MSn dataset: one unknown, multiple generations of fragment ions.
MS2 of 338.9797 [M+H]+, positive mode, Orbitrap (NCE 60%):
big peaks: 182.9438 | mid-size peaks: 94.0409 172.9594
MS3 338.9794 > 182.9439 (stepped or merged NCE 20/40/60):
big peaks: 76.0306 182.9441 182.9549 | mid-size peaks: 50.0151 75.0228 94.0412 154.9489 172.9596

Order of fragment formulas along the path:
C13H12BrN2O2S+ -(C6H8N2OS)-> C7H4BrO+
{"formula": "C13H11BrN2O2S", "smiles": "c1(C(=O)Nc2nc3c(s2)COCC3)ccccc1Br"}
